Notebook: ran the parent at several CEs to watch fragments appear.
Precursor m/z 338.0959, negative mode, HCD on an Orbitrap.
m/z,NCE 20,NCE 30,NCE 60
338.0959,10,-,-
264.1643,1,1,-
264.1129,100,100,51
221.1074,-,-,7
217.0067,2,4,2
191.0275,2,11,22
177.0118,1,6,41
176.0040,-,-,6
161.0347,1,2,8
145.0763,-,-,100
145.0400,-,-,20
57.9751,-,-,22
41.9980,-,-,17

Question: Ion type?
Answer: [M-H]-
Question: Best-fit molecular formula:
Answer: C18H17N3O2S
Question: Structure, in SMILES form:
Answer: c1ccc2[nH]c(SCC(=O)Nc3c(C)cccc3C)nc(=O)c2c1
